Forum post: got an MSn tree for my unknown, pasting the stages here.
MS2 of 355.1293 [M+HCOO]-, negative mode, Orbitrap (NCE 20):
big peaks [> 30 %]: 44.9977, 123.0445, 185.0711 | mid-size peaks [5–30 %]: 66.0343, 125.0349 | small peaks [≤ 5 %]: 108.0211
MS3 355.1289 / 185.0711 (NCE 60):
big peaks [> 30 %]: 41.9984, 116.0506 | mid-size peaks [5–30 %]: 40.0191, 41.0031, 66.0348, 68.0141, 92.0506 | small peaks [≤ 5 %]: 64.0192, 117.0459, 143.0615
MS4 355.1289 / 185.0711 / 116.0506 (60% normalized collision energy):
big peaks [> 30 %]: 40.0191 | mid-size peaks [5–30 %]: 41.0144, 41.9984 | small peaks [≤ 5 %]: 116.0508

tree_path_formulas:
C19H19N2O5-, minus C8H10O4 gives C11H9N2O-
Q: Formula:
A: C18H18N2O3
Q: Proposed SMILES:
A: COc1ccccc1OCC#CCNC(=O)Nc1ccccc1
